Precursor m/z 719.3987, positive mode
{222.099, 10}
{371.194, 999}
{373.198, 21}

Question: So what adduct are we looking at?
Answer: [2M+Na]+
Question: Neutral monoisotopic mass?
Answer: 348.2049
Question: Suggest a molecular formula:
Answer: C19H28N2O4
Question: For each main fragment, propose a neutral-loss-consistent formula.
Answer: 371.194 C19H28N2NaO4+
Question: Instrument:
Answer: Bruker timsTOF Pro 2
Question: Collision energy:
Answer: 60 eV
Question: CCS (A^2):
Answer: 279.7
